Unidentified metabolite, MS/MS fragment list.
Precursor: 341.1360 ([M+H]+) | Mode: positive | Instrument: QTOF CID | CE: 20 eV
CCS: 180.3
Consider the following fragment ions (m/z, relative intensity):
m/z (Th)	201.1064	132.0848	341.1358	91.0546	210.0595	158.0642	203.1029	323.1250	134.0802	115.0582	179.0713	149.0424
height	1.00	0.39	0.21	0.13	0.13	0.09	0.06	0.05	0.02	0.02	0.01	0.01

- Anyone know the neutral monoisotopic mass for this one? 340.1279
- Annotation, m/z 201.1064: C9H17N2OS+
- Product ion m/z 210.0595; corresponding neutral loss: C6H13NS
- Class-specific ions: 91.0546 = benzyl/tropylium
- Neutral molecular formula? C16H24N2O2S2
- Degrees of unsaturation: 6
- Which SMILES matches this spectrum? CC1(C)CN(C(=O)NCCS(=O)Cc2ccccc2)CCS1
